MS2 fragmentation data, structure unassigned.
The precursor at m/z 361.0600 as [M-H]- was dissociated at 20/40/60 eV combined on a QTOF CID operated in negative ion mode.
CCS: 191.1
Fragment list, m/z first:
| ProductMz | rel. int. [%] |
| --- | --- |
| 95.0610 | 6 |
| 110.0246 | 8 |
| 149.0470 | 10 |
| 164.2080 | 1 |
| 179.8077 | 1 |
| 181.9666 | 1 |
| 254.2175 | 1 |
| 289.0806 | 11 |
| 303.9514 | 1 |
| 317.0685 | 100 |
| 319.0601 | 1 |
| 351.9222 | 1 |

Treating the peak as [M-H]- leaves a neutral of 361.0600 + 1.0073 = 362.0673 Da.
Accurate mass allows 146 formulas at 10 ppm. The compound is C17H15ClN2O5 (+0.9 ppm, 11 rings plus double bonds).
Observed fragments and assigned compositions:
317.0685 C16H14ClN2O3-, loss of carbon dioxide (CO2)
110.0246 C5H4NO2-, loss of C12H10ClNO3
95.0610 C5H7N2-, loss of C12H7ClO5
For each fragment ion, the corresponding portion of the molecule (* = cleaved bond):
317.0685 *c1ccc(C(=O)NC2CCCN(c3ccccc3Cl)C2=O)o1
110.0246 *NC(=O)c1ccc(*)o1
The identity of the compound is O=C(O)c1ccc(C(=O)NC2CCCN(c3ccccc3Cl)C2=O)o1, formula C17H15ClN2O5.
